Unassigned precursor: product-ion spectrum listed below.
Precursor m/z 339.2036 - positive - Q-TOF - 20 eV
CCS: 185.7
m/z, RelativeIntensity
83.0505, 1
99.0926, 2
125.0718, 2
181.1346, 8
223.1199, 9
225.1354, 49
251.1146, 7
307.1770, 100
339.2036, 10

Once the [M+H]+ adduct is accounted for, M = 339.2036 - 1.0073 = 338.1963 Da.
There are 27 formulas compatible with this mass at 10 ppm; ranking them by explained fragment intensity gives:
C16H26N4O4 +2.7 ppm, 100%
C14H28F2N4OS +3.4 ppm, 100%
C15H29F2N2O2P +8.4 ppm, 100%
C14H23FN8O -4.6 ppm, 96%
C10H27N8O3P +5.8 ppm, 95%
Tie-break: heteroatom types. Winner C16H26N4O4 (+2.7 ppm, RDBE 6); runner-up C14H28F2N4OS needs more element kinds.
Peak-by-peak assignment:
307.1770 C15H23N4O3+, loss of methanol (CH4O)
251.1146 C11H15N4O3+, loss of C5H12O
225.1354 C10H17N4O2+, loss of C6H10O2
223.1199 C10H15N4O2+, loss of C6H12O2
181.1346 C10H17N2O+, loss of C6H10N2O3
Annotated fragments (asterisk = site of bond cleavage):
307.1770 *C(C)(C)CC(=O)N1CCN(CC(=O)Nc2cc(C)on2)CC1
251.1146 *C(=O)N1CCN(CC(=O)Nc2cc(C)on2)CC1
225.1354 *N1CCN(CC(=O)Nc2cc(C)on2)CC1
223.1199 *N1CCN(CC(=O)Nc2cc(C)on2)CC1
Identification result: 2-[4-(3-methoxy-3-methylbutanoyl)piperazin-1-yl]-N-(5-methyl-1,2-oxazol-3-yl)acetamide (C16H26N4O4) with SMILES COC(C)(C)CC(=O)N1CCN(CC(=O)Nc2cc(C)on2)CC1.
